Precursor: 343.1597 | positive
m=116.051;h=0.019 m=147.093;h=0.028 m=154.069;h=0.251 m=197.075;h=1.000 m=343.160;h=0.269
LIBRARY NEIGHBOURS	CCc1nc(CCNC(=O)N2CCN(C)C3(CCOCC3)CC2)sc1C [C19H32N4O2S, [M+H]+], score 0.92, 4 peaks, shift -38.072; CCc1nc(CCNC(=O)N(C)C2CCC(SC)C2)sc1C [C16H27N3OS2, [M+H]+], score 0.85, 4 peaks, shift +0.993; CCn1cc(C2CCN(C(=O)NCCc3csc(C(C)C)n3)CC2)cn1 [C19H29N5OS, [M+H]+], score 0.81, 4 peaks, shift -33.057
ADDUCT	[M+H]+
CANDIDATE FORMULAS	C15H23FN4O2S (-0.4 ppm), C15H20F6N2 (-1.9 ppm), C18H28ClO2P (+2.6 ppm), C18H22N4OS (+2.9 ppm), C14H30O5S2 (-3.0 ppm); 55 CHNOPSFCl formulas within 10 ppm
FORMULA	C18H22N4OS
FRAGMENTS	197.075 C9H13N2OS+; 154.069 C8H12NS+
SMILES	CN(Cc1ccc(C#N)cc1)C(=O)NCc1csc(C(C)(C)C)n1
INSTRUMENT	Bruker timsTOF Pro 2
COLLISION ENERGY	20 eV
CCS	185.4
